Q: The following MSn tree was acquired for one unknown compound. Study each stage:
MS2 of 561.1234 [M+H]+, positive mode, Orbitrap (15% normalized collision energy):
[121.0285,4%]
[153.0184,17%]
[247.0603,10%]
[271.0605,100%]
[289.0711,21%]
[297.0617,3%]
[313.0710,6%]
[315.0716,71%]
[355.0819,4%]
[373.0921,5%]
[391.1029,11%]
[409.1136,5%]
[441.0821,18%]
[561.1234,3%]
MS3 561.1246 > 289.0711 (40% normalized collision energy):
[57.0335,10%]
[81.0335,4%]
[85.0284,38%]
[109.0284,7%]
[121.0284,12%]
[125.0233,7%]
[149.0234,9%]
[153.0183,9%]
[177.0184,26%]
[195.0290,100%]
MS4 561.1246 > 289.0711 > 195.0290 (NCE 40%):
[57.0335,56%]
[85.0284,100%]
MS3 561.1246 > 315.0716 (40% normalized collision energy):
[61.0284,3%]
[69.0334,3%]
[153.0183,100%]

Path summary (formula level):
C26H25O14+ -(C11H12O8)-> C15H13O6+ -(C6H6O)-> C9H7O5+
C26H25O14+ -(C13H10O5)-> C13H15O9+
Formula: C26H24O14
Smiles: O=C(OC1C(c2c(O)cc(O)c(C(=O)c3ccc(O)cc3)c2O)OC(CO)C(O)C1O)c1cc(O)c(O)c(O)c1
